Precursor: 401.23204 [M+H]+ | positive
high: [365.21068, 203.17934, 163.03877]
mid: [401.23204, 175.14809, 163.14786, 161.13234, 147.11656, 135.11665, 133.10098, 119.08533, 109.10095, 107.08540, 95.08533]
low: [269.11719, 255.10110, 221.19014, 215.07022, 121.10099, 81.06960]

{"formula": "C24H32O5", "fragments": "365.21068 C24H29O3+, 203.17934 C15H23+, 163.03877 C9H7O3+", "name": "7-[(2,6-dihydroxy-2,5,5,8a-tetramethyl-3,4,4a,6,7,8-hexahydro-1H-naphthalen-1-yl)methoxy]chromen-2-one", "smiles": "CC1(O)CCC2C(C)(C)C(O)CCC2(C)C1COc1ccc2ccc(=O)oc2c1", "main_genus": "Ferula", "instrument": "Orbitrap ID-X", "collision_energy": "NCE 20"}
